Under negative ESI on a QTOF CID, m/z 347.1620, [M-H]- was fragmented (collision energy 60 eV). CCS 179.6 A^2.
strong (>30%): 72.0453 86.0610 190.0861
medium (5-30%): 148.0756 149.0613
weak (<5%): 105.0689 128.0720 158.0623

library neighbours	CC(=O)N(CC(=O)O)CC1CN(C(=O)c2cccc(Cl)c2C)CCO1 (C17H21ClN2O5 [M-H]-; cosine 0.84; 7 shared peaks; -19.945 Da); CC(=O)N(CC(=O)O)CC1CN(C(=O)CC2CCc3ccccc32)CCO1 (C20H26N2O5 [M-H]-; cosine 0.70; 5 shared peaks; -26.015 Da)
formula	C18H24N2O5
precursor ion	C18H23N2O5-
fragments	190.0861 C11H12NO2-, 86.0610 C4H8NO-, 72.0453 C3H6NO-
smiles	CCc1ccccc1C(=O)N1CCOC(CN(CC(=O)O)C(C)=O)C1
name	2-(N-{[4-(2-ethylbenzoyl)morpholin-2-yl]methyl}acetamido)acetic acid
